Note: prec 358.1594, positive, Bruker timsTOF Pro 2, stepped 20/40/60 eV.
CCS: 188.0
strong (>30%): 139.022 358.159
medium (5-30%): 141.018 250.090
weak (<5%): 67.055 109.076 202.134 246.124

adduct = [M+H]+
fragments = 250.090 C13H16NO2S+, 246.124 C13H16N3O2+, 139.022 C7H7OS+, 67.055 C5H7+
formula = C19H23N3O2S
groups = amide, pyridine, piperidine, thiophene
smiles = Cc1ccc(NC(=O)C2CCCN(C(=O)c3cc(C)c(C)s3)C2)nc1
